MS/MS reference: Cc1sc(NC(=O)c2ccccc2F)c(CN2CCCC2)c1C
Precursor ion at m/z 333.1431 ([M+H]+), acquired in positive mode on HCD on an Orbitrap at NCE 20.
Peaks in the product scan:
Strong: m/z 262.070 [C14H13FNOS+]
Medium: m/z 72.081 [C4H10N+]	123.024 [C7H4FO+]	166.032 [C8H8NOS+]
Weak: m/z 333.143 [C18H22FN2OS+]
